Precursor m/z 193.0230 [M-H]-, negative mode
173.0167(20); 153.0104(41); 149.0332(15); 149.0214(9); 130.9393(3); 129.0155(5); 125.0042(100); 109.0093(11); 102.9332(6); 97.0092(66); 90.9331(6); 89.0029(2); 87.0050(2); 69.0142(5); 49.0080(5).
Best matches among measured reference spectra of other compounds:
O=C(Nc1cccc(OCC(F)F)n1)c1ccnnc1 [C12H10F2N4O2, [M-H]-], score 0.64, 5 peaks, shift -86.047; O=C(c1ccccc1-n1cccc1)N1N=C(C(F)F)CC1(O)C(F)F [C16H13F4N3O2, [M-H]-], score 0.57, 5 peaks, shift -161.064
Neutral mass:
194.0303
Formula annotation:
C6H5F3N2O2
Assigned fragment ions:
173.0167 C6H3F2N2O2-, 153.0104 C6H2FN2O2-, 149.0332 C5H4F3N2-
Detected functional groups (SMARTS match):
carboxylic acid; pyrazole; trifluoromethyl
Connectivity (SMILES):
Cc1[nH]nc(C(F)(F)F)c1C(=O)O
Chemical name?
5-methyl-3-(trifluoromethyl)-1H-pyrazole-4-carboxylic acid
Instrument:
Orbitrap ID-X
CE:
NCE 30
